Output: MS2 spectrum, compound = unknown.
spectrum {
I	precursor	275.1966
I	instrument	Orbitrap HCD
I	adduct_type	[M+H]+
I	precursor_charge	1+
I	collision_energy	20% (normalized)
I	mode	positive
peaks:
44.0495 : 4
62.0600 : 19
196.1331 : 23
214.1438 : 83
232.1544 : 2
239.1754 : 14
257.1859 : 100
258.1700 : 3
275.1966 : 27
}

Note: [M+H]+ assumed; M = 275.1966 - 1.0073 = 274.1893 Da.
Considering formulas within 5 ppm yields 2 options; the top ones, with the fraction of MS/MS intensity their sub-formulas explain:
C13H26N2O4 +0.2 ppm, 85%
C14H22N6 -4.6 ppm, 2%
With C13H26N2O4, the peak at m/z 257.1859 becomes C13H25N2O3+; with C14H22N6 it stays unassigned.
Selected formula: C13H26N2O4 (error +0.2 ppm, RDBE 2).
Annotated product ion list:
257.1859 C13H25N2O3+, loss of water (H2O)
239.1754 C13H23N2O2+, loss of two waters (H4O2)
214.1438 C11H20NO3+, loss of C2H7NO
196.1331 C11H18NO2+, loss of C2H9NO2
62.0600 C2H8NO+, loss of C11H19NO3
44.0495 C2H6N+, loss of C11H21NO4
Bond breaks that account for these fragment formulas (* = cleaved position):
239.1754 *CCNC(=O)CCCCCCCC(=O)NCC*
Pretty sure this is Adelmidrol, C13H26N2O4, SMILES O=C(CCCCCCCC(=O)NCCO)NCCO.
